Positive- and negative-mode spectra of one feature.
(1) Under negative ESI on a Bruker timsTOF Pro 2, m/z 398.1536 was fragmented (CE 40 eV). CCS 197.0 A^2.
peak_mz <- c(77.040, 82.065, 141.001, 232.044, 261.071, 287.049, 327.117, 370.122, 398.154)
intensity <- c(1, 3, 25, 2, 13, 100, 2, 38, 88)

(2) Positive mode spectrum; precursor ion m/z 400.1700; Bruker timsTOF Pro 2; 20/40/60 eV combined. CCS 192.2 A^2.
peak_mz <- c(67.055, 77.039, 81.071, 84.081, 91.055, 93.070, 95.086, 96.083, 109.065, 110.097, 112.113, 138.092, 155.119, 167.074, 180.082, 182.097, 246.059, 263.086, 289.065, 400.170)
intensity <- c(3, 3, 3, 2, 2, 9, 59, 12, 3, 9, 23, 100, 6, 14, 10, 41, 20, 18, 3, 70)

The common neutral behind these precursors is 399.1609 from 398.1536 as [M-H]-; 399.1627 from 400.1700 as [M+H]+.
formula: C21H25N3O3S
fragments: from the [M+H]+ precursor, 246.059 C13H12NO2S+, 138.092 C8H12NO+, 112.113 C7H14N+, 96.083 C6H10N+, 95.086 C7H11+
name: N-[(2-benzenesulfonamidophenyl)methyl]-5-azaspiro[3.4]octane-5-carboxamide
smiles: C12(CCCN1C(=O)NCc1ccccc1NS(=O)(=O)c1ccccc1)CCC2
